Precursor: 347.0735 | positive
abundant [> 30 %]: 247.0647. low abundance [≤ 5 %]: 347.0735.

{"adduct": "[M+H]+", "formula": "C14H14N6OS2", "rdbe": "11", "smiles": "Cc1ccc(-c2nnc(SCC(=O)Nc3nccs3)n2N)cc1", "instrument": "Orbitrap ID-X", "collision_energy": "NCE 20%"}
